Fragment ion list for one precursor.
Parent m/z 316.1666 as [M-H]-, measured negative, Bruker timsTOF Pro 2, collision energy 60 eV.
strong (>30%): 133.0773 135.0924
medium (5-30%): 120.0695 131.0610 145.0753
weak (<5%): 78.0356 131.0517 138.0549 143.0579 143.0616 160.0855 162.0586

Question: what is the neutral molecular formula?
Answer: C17H23N3O3
Question: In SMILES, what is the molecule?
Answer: C1C(OC)CC(c2nc(C)c(C)[nH]2)N1C(=O)c1c(C)coc1C
